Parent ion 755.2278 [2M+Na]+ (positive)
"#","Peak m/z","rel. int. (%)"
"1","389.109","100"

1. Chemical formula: C18H17F3N2O3
2. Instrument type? Bruker timsTOF Pro 2
3. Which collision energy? 60 eV
4. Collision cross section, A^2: 262.5
